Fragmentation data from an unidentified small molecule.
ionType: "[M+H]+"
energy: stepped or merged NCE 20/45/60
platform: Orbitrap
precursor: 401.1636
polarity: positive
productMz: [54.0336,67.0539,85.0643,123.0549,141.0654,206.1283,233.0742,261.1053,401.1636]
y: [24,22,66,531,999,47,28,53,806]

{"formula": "C20H24N4O3S", "smiles": "COc1ccc(C)c2sc(N(CC3CCCO3)C(=O)c3cc(C)n(C)n3)nc12"}
